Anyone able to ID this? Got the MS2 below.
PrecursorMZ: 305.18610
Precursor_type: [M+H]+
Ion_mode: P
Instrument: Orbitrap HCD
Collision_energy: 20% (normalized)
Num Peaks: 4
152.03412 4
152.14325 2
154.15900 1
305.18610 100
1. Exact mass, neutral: 304.1787
2. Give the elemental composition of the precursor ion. C17H25N2O3+
3. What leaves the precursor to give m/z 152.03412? C10H19N
4. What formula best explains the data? C17H24N2O3
5. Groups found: amide, methoxy, pyridine, pyrrolidine
6. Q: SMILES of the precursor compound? COc1cc(=O)[nH]cc1C(=O)N1CCCC1C1CCCCC1
7. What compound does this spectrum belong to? 5-(2-cyclohexylpyrrolidine-1-carbonyl)-4-methoxy-1,2-dihydropyridin-2-one
